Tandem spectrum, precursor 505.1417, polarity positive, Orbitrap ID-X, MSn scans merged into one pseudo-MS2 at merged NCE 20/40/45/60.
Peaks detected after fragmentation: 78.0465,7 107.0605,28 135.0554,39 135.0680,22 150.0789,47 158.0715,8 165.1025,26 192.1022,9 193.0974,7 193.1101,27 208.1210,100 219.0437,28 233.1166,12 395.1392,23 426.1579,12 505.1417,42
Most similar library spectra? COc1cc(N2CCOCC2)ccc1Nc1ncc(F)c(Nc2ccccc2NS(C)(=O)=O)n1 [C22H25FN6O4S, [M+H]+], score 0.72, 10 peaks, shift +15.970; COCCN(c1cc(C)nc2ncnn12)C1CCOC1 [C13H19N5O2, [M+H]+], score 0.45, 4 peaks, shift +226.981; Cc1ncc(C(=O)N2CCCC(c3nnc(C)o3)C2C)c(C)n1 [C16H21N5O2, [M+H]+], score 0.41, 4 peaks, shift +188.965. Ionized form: [M+H]+. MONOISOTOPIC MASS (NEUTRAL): 504.1347. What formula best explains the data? C22H25ClN6O4S. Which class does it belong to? Oxazinanes / Morpholines. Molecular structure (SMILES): COc1cc(N2CCOCC2)ccc1Nc1ncc(Cl)c(Nc2ccccc2NS(C)(=O)=O)n1.
